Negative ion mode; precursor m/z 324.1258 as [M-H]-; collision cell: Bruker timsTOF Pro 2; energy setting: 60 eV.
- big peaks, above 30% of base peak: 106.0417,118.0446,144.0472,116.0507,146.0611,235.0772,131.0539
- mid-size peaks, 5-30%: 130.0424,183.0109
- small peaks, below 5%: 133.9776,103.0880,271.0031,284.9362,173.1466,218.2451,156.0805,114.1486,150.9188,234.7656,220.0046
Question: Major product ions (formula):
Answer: 144.0472 C9H6NO-, 118.0446 C8H6O-, 106.0417 C7H6O-
Question: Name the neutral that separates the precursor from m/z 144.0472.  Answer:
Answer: C10H12O3
Question: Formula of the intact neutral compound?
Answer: C19H19NO4
Question: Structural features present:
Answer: carboxylic acid, amide, methoxy, benzene ring
Question: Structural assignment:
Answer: COc1cc(C(=O)O)ccc1CCNC(=O)C1Cc2ccccc21
Question: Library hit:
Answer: 4-[2-({bicyclo[4.2.0]octa-1,3,5-trien-7-yl}formamido)ethyl]-3-methoxybenzoic acid
